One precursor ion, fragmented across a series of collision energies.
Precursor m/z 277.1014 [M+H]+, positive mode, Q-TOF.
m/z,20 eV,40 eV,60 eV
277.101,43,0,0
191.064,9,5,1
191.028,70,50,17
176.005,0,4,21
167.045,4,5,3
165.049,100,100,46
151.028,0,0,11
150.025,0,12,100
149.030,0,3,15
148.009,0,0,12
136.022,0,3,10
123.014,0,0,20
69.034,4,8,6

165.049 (C8H9N2S+) rules the low-energy spectrum, and 150.025 (C7H6N2S+) rules the high-energy one.
Q: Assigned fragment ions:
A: 191.028 C9H7N2OS+, 176.005 C8H4N2OS+, 165.049 C8H9N2S+, 150.025 C7H6N2S+, 148.009 C7H4N2S+
Q: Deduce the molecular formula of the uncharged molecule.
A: C14H16N2O2S
Q: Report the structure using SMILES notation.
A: CC1OCCC1C(=O)N=c1sc2ccccc2n1C
